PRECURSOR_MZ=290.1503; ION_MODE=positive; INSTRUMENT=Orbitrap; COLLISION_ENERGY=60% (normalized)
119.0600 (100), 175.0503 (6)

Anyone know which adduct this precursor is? [M+H]+
Calculate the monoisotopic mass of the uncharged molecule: 289.1426
Formula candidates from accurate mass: C15H19N3O3 (+1.3 ppm), C12H20FN3O4 (-2.6 ppm), C12H23ClF3NO (+3.4 ppm); 11 CHNOPSFCl formulas within 5 ppm
Which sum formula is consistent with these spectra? C15H19N3O3
Can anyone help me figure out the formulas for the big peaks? 175.0503 C9H7N2O2+, 119.0600 C7H7N2+
Can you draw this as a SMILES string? CC1CCOCCN1C(=O)c1ccc(-c2cnn(C)c2)o1
